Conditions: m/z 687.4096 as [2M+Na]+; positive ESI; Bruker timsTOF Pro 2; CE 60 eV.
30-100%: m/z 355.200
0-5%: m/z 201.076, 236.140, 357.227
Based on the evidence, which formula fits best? C19H28N2O3.
